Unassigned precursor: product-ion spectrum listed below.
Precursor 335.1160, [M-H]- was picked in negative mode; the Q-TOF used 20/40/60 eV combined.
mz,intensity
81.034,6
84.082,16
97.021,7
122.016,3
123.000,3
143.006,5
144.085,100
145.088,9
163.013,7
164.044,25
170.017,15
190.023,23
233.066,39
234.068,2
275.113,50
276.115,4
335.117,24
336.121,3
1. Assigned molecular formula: C13H19F3N4OS
2. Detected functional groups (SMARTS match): urea, thioether, pyrazole, trifluoromethyl
3. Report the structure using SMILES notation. CC(C)C1CN(C(=O)Nc2cnn(CC(F)(F)F)c2)CCS1
